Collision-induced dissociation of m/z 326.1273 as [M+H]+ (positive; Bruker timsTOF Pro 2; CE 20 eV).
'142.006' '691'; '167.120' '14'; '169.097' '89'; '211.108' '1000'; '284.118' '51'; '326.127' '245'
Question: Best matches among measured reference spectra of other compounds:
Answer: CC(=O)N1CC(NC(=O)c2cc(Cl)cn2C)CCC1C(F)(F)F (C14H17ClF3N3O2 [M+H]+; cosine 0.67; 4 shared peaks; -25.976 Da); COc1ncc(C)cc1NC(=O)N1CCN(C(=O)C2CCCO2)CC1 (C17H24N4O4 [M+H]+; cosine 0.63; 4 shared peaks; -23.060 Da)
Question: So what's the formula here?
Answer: C15H20ClN3O3
Question: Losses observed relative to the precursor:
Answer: C2H2O (ketene) to 284.118
Question: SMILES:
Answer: CC(=O)N1CCOC2CCN(C(=O)c3cc(Cl)cn3C)CC21
Question: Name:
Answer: 1-[6-(4-chloro-1-methyl-1H-pyrrole-2-carbonyl)-octahydro-2H-pyrido[4,3-b][1,4]oxazin-4-yl]ethan-1-one
